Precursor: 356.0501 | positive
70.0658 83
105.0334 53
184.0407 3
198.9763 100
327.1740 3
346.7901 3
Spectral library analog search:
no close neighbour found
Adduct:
[M+H]+
What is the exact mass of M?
355.0419
MolecularFormula:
C15H18BrNO4
Can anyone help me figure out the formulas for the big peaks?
198.9763 C8H8BrO+; 105.0334 C7H5O+; 70.0658 C4H8N+
Indicative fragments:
70.0658 = pyrrolinium (proline/pyrrolidine immonium)
Write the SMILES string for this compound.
COc1ccc(CCC(=O)N2CCCC2C(=O)O)cc1Br
Instrument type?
Bruker timsTOF Pro 2
CE:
60 eV
Collision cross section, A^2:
168.5
